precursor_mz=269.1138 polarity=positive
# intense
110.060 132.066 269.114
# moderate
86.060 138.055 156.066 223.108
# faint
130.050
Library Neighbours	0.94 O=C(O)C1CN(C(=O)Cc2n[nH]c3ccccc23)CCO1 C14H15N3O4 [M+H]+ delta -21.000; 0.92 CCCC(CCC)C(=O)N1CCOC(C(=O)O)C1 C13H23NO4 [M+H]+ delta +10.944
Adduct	[M+H]+
Formula	C12H16N2O5
Rdbe	6
Groups	carboxylic acid, amide, morpholine
Smiles	Cc1noc(C)c1CC(=O)N1CCOCC1C(=O)O
Instrument	Bruker timsTOF Pro 2
Collision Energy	20 eV
Ccs	159.8
